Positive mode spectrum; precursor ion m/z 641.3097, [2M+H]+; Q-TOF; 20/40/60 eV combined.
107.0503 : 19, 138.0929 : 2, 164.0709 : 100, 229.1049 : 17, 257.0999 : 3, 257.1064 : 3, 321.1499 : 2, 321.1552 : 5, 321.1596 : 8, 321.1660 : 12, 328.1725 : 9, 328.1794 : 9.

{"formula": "C20H20N2O2", "groups": "amide, secondary amine, benzene ring", "smiles": "NC(=O)COc1ccc(CNCc2ccc3ccccc3c2)cc1"}
